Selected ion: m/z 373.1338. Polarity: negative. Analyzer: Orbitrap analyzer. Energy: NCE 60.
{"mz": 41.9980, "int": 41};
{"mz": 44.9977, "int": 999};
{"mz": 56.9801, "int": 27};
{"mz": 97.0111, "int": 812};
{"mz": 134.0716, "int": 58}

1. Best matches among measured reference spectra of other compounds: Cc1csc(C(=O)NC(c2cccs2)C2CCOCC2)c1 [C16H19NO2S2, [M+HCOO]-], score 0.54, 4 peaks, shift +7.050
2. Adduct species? [M+HCOO]-
3. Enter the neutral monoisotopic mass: 328.1358
4. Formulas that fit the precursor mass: C13H25FO6S (0.0 ppm), C17H20N4OS (-0.6 ppm), C15H22FN2O3P (+1.2 ppm), C9H22ClFN8S (-1.4 ppm), C14H27ClFO3P (-4.4 ppm); 24 CHNOPSFCl formulas within 5 ppm
5. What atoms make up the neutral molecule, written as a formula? C17H20N4OS
6. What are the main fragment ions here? 97.0111 C5H5S-, 41.9980 CNO-
7. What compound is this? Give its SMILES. Cc1ccc(C(=O)NC2CCN(c3ncnc4c3CCC4)C2)s1
8. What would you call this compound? N-(1-{5H,6H,7H-CYCLOPENTA[D]PYRIMIDIN-4-YL}PYRROLIDIN-3-YL)-5-METHYLTHIOPHENE-2-CARBOXAMIDE
